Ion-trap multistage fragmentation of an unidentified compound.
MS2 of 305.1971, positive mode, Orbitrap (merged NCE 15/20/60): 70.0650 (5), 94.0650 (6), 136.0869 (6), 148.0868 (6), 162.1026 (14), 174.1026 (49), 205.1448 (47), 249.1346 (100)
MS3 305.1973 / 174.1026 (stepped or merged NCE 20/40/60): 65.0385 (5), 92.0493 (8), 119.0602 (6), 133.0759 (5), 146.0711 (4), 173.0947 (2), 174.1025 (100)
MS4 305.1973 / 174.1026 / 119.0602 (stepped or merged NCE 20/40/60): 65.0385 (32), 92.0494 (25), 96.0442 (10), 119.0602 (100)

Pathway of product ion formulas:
C16H25N4O2+, minus C6H13NO2 gives C10H12N3+, minus C3H5N gives C7H7N2+
Adduct	[M+H]+
Formula	C16H24N4O2
Smiles	C1Cc2cc(N3CC(N(C)C(=O)OC(C)(C)C)C3)nnc2C1
